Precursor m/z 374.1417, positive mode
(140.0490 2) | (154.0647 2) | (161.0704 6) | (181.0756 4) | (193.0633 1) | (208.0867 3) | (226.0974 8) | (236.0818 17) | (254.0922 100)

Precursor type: [M+H]+
Proposed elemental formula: C21H16FN5O
Fragment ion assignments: 236.0818 C14H10N3O+
In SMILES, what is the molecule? Cc1cc(-c2ccccc2)nc2c(C(=O)NN=Cc3cccc(F)c3)cnn12
Which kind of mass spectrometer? Orbitrap ID-X
Collision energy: NCE 60
